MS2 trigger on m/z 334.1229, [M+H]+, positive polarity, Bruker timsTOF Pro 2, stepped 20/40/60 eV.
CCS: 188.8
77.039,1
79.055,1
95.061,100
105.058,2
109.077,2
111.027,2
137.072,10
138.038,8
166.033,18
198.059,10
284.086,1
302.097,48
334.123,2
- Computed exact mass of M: 333.1147
- Formula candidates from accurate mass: C11H22F3N3OS2 (0.0 ppm), C16H19N3O3S (+2.7 ppm), C14H21FNO5P (+4.5 ppm); 68 CHNOPSFCl formulas within 10 ppm
- Formula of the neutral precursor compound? C16H19N3O3S
- In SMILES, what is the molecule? COC(=O)c1c(C2CC2)csc1NC(=O)CCc1cnn(C)c1
